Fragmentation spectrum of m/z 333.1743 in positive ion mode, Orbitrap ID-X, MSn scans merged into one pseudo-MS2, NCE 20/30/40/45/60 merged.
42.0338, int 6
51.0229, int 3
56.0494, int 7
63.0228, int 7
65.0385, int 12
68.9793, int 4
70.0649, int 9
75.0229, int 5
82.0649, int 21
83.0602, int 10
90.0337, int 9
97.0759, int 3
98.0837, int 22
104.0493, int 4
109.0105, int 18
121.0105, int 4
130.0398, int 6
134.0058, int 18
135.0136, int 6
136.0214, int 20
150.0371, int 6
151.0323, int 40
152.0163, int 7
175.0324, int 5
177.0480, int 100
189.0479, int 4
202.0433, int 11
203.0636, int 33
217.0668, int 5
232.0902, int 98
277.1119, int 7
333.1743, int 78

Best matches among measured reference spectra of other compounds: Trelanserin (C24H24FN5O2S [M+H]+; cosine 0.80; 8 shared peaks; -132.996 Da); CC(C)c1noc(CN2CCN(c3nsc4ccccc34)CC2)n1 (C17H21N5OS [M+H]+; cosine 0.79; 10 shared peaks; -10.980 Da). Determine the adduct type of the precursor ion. [M+H]+. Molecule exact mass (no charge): 332.1671. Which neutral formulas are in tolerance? C17H24N4OS (-0.2 ppm), C9H26ClFN8S (-1.0 ppm), C18H30Cl2O (-1.0 ppm), C19H25ClN2O (+4.5 ppm); 18 CHNOPSFCl formulas within 5 ppm. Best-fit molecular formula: C17H24N4OS. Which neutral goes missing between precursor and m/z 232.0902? C5H11NO. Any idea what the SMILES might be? CC(C)(C)NC(=O)CN1CCN(c2nsc3ccccc23)CC1.
